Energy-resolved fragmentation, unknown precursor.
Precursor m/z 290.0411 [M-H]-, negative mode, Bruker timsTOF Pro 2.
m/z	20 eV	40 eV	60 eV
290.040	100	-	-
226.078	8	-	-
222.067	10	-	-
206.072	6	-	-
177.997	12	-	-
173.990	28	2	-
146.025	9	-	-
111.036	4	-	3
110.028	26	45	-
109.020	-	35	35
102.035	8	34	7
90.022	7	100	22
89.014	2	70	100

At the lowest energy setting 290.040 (C13H9FN3O2S-) is the base peak; at the highest, 89.014 (C5HN2-) is.
- Best-fit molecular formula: C13H10FN3O2S
- Connectivity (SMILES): N#Cc1ccc(CS(=O)(=O)Nc2ncccc2F)cc1
